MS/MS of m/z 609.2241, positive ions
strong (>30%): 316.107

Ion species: [2M+Na]+. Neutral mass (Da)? 293.1164. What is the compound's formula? C17H15N3O2. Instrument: Bruker timsTOF Pro 2. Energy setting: 20 eV. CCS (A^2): 233.8.
